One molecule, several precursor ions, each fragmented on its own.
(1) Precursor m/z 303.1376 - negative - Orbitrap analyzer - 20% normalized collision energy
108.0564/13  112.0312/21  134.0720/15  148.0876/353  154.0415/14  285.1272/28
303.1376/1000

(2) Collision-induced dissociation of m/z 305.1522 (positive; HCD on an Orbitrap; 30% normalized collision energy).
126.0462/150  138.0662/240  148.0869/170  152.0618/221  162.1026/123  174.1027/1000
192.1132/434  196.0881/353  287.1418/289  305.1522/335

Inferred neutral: 304.1449 from 303.1376 as [M-H]-; 304.1449 from 305.1522 as [M+H]+
{"formula": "C14H17FN6O", "fragments": "from the [M+H]+ precursor, 287.1418 C14H16FN6+; 196.0881 C9H11FN3O+; 192.1132 C10H14N3O+; 174.1027 C10H12N3+; 138.0662 C6H8N3O+", "smiles": "Fc1cnc(NCC2CCC(c3nc(C4CC4)n[nH]3)O2)nc1"}
